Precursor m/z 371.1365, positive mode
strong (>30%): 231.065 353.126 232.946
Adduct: [M+Na]+
Neutral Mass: 348.1474
Formula: C21H20N2O3
Smiles: C(=O)(NN=C(C)c1ccc(C)o1)C(O)(c1ccccc1)c1ccccc1
Instrument: Orbitrap ID-X
Collision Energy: NCE 30
